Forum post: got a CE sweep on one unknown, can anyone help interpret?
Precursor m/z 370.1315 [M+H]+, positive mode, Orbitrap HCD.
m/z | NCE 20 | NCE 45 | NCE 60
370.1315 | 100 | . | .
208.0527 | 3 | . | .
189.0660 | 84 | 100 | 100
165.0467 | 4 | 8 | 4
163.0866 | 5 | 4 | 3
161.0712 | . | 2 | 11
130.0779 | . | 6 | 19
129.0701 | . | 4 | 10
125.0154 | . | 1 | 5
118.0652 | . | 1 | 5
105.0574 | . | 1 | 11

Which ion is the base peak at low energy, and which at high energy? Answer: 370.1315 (C20H21ClN3O2+) and 189.0660 (C10H9N2O2+), respectively.
1. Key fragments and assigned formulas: 189.0660 C10H9N2O2+, 161.0712 C9H9N2O+, 130.0779 C10H10+, 129.0701 C10H9+, 105.0574 C7H7N+
2. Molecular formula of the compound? C20H20ClN3O2
3. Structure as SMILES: O=C1NCCN1c1ccc(C(=O)N2CCCC2c2cccc(Cl)c2)cc1
